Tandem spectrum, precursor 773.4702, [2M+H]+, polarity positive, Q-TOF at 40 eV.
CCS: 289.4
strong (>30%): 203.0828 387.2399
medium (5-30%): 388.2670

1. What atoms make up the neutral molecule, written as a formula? C21H30N4O3
2. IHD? 9
3. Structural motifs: amide, lactam, tertiary amine, aniline nitrogen, benzene ring, piperazine
4. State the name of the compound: 5-methyl-8-{4-[(oxan-4-yl)methyl]piperazine-1-carbonyl}-2,3,4,5-tetrahydro-1H-1,5-benzodiazepin-2-one
5. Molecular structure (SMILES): CN1CCC(=O)Nc2cc(C(=O)N3CCN(CC4CCOCC4)CC3)ccc21
